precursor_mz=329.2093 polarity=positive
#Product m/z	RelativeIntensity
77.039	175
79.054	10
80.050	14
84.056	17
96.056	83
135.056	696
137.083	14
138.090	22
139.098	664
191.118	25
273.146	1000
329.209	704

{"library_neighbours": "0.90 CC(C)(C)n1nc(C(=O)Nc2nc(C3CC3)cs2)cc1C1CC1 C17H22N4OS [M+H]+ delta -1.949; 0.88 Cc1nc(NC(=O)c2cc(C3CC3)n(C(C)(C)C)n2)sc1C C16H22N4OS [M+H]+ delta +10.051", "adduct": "[M+H]+", "formula": "C17H24N6O", "smiles": "Cc1nnc2n1CCN(C(=O)c1cc(C3CC3)nn1C(C)(C)C)C2", "instrument": "Bruker timsTOF Pro 2", "collision_energy": "20/40/60 eV combined", "ccs": "186.1"}
